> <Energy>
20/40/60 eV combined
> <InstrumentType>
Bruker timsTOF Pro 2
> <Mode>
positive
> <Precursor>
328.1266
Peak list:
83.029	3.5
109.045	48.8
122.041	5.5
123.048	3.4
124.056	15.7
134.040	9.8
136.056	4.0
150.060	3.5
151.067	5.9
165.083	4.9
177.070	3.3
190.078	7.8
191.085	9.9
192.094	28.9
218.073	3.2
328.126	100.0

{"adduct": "[M+H]+", "formula": "C18H15F2N3O", "smiles": "Cn1cnc(-c2ccc(F)cc2)c1NC(=O)Cc1ccc(F)cc1"}
